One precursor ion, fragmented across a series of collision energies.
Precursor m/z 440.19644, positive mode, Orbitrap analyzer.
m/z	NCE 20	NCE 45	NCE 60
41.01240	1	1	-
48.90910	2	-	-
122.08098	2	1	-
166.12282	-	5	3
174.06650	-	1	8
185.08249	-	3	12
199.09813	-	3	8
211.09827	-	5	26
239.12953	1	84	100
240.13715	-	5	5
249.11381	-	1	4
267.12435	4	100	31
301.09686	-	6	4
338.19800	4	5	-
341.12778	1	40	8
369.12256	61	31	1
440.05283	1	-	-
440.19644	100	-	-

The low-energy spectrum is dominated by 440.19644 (C22H27ClN7O+), the high-energy spectrum by 239.12953 (C14H15N4+).
- Which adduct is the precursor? [M+H]+
- Annotate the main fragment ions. 369.12256 C18H18ClN6O+; 341.12778 C17H18ClN6+; 267.12435 C15H15N4O+; 239.12953 C14H15N4+; 211.09827 C12H11N4+; 185.08249 C10H9N4+
- What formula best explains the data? C22H26ClN7O
- Give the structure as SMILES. O=C(C1CCCN(c2ccc3[nH]c(C4(n5cc(Cl)cn5)CC4)nc3n2)C1)N1CCCC1
